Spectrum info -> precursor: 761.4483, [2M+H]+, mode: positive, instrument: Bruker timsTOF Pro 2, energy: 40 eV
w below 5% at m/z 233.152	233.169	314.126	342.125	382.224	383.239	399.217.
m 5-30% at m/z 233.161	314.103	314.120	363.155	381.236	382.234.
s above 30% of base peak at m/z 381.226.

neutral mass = 380.2212
formula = C22H28N4O2
rdbe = 11
groups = amide, benzene ring, pyrazole
smiles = C1CCc2[nH]ncc2C1C(=O)N1CCCN(C(=O)CCc2ccccc2)CC1
